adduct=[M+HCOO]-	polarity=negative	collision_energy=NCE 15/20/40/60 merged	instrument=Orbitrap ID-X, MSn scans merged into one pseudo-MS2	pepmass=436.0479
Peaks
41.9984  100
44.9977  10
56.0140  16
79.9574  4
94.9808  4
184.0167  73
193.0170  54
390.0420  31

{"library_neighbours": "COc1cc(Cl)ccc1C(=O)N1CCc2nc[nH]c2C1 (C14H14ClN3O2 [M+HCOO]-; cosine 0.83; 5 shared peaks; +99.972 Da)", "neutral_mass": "391.0490", "candidate_formulas": "C12H12F3N7OS2 (0.0 ppm), C12H18ClF3N3O2PS (-0.3 ppm), C18H15Cl2N3O3 (+1.7 ppm); 95 CHNOPSFCl formulas within 5 ppm", "formula": "C18H15Cl2N3O3", "groups": "amide; methoxy; benzene ring; aryl chloride", "smiles": "COc1cc(C(=O)NCCc2nc(-c3cccc(Cl)c3)no2)ccc1Cl"}
